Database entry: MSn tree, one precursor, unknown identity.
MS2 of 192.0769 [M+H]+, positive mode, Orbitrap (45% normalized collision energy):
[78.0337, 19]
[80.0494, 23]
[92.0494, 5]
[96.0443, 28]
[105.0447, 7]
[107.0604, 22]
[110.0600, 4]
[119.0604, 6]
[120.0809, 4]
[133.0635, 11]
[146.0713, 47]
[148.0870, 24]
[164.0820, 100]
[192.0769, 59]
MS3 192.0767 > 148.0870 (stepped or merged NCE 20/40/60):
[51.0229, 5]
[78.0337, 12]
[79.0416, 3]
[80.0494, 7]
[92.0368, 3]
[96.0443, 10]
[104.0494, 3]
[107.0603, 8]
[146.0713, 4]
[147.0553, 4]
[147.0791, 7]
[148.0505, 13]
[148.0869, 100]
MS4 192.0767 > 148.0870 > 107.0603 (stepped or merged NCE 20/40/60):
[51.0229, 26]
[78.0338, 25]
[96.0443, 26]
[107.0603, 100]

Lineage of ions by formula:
C9H10N3O2+ -(CO2)-> C8H10N3+ -(C2H3N)-> C6H7N2+
FORMULA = C9H9N3O2
SMILES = c12ncc(C(=O)O)cc1c(C)nn2C
